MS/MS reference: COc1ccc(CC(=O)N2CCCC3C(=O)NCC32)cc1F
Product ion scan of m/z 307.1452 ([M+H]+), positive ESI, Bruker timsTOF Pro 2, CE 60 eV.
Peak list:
> 30 %: 139.056, 77.039
5–30 %: 141.102, 124.076, 124.032, 109.045, 105.034, 96.081, 96.037
≤ 5 %: 123.092, 98.060, 91.054, 84.081, 83.031, 82.029, 80.050
Collision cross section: 174.8
